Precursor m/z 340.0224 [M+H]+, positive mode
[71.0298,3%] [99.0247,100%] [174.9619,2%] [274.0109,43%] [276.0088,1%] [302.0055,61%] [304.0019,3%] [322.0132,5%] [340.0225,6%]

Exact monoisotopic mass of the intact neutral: 339.0144. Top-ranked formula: C12H12ClF2NO4S. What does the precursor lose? H2O (water) to 322.0132. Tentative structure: O=C(O)C1CN(S(=O)(=O)c2cccc(Cl)c2)CCC1(F)F. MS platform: Bruker timsTOF Pro 2. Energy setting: 20 eV. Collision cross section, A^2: 164.4.
